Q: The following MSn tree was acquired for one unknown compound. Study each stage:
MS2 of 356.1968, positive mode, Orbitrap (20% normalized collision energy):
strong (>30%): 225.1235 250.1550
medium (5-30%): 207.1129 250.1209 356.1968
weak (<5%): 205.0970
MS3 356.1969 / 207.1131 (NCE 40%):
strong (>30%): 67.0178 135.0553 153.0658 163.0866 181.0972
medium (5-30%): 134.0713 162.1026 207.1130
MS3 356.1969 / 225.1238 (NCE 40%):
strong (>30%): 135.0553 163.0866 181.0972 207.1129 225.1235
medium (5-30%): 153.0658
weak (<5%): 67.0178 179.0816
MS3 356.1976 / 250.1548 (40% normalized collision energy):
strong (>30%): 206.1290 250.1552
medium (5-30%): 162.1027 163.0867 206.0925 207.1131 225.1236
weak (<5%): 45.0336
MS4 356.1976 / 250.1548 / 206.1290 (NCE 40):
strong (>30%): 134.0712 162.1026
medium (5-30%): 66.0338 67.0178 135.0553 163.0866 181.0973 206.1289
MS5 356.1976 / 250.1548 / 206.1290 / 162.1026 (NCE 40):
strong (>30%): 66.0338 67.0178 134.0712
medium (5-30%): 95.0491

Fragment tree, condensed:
C20H26N3O3+, minus C9H11NO gives C11H15N2O2+
C20H26N3O3+, minus C7H6O gives C13H20N3O2+, minus C2H4O gives C11H16N3O+, minus C2H4O gives C9H12N3+
- Selected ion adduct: [M+H]+
- Suggest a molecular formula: C20H25N3O3
- Propose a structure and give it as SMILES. c1(C(=O)N2CCOc3ccccc3C2)nn(CC)c2c1CC(C)OC2C
